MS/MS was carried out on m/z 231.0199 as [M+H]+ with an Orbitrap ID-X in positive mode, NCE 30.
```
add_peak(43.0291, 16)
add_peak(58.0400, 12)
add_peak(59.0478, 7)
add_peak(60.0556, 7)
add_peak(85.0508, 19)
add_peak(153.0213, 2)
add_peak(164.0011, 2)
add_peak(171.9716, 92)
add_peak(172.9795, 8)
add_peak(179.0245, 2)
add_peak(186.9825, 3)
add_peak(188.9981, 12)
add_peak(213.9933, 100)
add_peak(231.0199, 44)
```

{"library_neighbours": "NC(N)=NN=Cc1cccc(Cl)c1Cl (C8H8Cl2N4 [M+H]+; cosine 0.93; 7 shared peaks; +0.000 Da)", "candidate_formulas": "C8H8Cl2N4 (+0.1 ppm), C9H5F3N2S (+0.3 ppm), C11H3FN2O3 (-0.6 ppm), C5H11ClN2O4S (-0.8 ppm), C8H7ClF4O (+2.0 ppm); 11 CHNOPSFCl formulas within 5 ppm", "formula": "C8H8Cl2N4", "fragments": "213.9933 C8H6Cl2N3+, 171.9716 C7H4Cl2N+, 85.0508 C2H5N4+, 58.0400 CH4N3+, 43.0291 CH3N2+", "neutral_losses": "H3N (ammonia) to 213.9933", "rdbe": "6", "class": "Benzenoids > Benzene and substituted derivatives > Halobenzenes", "groups": "guanidine; benzene ring; aryl chloride", "smiles": "c1(Cl)cccc(Cl)c1C=NN=C(N)N", "name": "guanabenz"}
